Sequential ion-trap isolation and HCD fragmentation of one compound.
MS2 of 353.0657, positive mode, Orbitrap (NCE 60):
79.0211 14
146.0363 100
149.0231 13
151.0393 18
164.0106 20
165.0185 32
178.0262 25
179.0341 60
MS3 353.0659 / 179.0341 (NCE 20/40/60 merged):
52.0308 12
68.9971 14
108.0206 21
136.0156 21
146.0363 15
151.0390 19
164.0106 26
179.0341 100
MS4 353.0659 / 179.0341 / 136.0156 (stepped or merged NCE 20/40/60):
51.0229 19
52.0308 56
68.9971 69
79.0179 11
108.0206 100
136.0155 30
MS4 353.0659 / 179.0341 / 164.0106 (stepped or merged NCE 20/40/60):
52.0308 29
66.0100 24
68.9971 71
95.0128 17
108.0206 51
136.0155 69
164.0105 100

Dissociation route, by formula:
C19H13O7+, minus C10H6O3 gives C9H7O4+, minus C2H3O gives C7H4O3+
C19H13O7+, minus C10H6O3 gives C9H7O4+, minus CH3 gives C8H4O4+
So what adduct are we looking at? [M+H]+
Formula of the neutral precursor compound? C19H12O7
Translate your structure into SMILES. COc1cc2cc(Oc3ccc4ccc(=O)oc4c3)c(=O)oc2cc1O
What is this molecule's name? Daphnoretin
Exam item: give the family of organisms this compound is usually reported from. Thymelaeaceae
